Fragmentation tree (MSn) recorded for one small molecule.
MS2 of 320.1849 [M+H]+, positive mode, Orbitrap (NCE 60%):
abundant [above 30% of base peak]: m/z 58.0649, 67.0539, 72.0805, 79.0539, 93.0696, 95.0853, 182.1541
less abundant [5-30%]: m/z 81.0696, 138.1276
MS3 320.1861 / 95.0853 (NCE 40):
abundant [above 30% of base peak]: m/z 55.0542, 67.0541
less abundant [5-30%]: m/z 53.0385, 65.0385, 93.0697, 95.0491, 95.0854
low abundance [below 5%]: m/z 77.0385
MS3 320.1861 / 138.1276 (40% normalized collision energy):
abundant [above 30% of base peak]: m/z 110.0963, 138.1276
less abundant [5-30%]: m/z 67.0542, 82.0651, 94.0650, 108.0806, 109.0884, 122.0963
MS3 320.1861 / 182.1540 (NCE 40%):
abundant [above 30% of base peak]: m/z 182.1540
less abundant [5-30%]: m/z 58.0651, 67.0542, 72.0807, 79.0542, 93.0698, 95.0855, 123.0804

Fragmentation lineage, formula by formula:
C18H26NO4+, minus C11H15NO4 gives C7H11+
C18H26NO4+, minus C9H10O4 gives C9H16N+
C18H26NO4+, minus C7H6O3 gives C11H20NO+
Formula: C18H25NO4
Smiles: O=C(O)c1ccccc1OCCN1CCCC2(CCOCC2)C1
